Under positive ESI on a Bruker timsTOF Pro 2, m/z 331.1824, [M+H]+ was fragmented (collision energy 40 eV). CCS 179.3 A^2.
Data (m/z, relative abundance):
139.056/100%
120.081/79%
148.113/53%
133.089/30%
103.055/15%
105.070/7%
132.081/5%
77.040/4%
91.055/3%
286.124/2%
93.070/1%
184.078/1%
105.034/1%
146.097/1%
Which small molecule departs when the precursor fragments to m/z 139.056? C11H16N2O. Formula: C19H23FN2O2. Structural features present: amide; methoxy; tertiary amine; benzene ring; aryl fluoride. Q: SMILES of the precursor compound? c1(CC(=O)NC(CN(C)C)c2ccccc2)ccc(OC)c(F)c1. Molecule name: N-[2-(dimethylamino)-1-phenylethyl]-2-(3-fluoro-4-methoxyphenyl)acetamide.
